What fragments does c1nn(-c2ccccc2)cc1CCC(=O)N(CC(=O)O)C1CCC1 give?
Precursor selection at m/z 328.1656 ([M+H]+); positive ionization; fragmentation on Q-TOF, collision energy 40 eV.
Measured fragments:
30-100% | 157.0770 [C10H9N2+]
5-30% | 199.0873 [C12H11N2O+], 217.0979 [C12H13N2O2+]
0-5% | 88.0401 [C3H6NO2+], 128.0501 [C9H6N+], 130.0658, 130.0870 [C6H12NO2+], 145.0769 [C9H9N2+], 171.0921 [C11H11N2+]
Ion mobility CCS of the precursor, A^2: 178.6
